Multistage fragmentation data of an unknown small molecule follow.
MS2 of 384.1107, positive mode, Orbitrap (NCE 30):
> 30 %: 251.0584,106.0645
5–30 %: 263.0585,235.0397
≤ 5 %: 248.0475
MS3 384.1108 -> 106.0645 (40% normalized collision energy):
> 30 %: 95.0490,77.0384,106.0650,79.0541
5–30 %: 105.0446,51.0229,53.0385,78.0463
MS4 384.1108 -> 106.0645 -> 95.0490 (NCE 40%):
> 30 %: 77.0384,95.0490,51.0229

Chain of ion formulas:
C20H19ClN3O3+ -(C13H11ClN2O3)-> C7H8N+
Question: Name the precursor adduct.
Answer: [M+H]+
Question: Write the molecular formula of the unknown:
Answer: C20H18ClN3O3
Question: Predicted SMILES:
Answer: COc1ccc(-c2ccc(C=NNC(=O)CNc3ccccc3)o2)cc1Cl
Question: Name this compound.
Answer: 2-anilino-N'-{[5-(3-chloro-4-methoxyphenyl)-2-furyl]methylene}acetohydrazide
